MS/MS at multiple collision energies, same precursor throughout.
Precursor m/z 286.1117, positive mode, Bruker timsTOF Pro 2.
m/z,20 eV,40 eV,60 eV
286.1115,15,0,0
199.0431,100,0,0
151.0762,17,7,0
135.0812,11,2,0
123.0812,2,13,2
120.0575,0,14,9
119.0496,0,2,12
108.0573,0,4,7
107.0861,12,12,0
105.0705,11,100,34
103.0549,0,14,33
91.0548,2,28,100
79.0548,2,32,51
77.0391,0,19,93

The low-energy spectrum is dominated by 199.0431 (C9H11O3S+), the high-energy spectrum by 91.0548 (C7H7+).
1. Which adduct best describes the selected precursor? [M+H]+
2. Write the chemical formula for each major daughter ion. 199.0431 C9H11O3S+; 135.0812 C9H11O+; 123.0812 C8H11O+; 120.0575 C8H8O+; 119.0496 C8H7O+; 107.0861 C8H11+; 105.0705 C8H9+; 103.0549 C8H7+
3. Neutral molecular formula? C13H19NO4S
4. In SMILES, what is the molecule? COc1cc(C)c(C)cc1S(=O)(=O)N1CCOCC1
